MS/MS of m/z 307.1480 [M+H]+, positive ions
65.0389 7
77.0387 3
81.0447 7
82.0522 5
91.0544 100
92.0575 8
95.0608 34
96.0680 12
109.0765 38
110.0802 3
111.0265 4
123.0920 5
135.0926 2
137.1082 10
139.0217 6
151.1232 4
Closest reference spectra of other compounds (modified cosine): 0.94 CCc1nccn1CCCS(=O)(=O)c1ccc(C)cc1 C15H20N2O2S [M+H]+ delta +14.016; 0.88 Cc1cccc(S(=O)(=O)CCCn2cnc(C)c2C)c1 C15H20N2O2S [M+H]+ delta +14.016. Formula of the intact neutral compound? C16H22N2O2S. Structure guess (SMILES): C(Cn1ccnc1C(C)C)CS(=O)(=O)c1cccc(C)c1. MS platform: Bruker timsTOF Pro 2. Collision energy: 60 eV. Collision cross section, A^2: 171.3.
